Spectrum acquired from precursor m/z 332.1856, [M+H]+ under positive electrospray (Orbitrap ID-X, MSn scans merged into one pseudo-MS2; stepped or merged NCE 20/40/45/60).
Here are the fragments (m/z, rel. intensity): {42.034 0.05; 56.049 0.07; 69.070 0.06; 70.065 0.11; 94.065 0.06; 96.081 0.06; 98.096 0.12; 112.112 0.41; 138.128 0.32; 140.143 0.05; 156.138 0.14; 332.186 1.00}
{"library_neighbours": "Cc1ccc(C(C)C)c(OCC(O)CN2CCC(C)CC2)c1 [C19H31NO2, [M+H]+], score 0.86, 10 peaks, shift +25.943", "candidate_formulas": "C19H25NO4 (-0.1 ppm), C16H26FNO5 (-3.6 ppm), C20H26FNS (+4.0 ppm), C12H22FN7O3 (+4.6 ppm); 15 CHNOPSFCl formulas within 5 ppm", "formula": "C19H25NO4", "groups": "alcohol; tertiary amine; benzene ring; piperidine", "name": "7-[2-hydroxy-3-(4-methyl-1-piperidinyl)propoxy]-4-methyl-2H-chromen-2-one", "smiles": "Cc1cc(=O)oc2cc(OCC(O)CN3CCC(C)CC3)ccc12"}
